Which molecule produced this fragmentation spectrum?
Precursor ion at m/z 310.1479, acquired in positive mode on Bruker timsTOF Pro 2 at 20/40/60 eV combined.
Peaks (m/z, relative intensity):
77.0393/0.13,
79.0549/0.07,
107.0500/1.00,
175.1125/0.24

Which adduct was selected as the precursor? [M+H]+. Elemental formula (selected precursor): C16H24NO3S+. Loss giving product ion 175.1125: C4H9NO2S. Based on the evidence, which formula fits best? C16H23NO3S. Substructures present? tertiary amine, benzene ring. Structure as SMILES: O=S1(=O)CCN(Cc2ccccc2OC2CCCC2)CC1. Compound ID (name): 4-{[2-(cyclopentyloxy)phenyl]methyl}-1lambda6-thiomorpholine-1,1-dione.
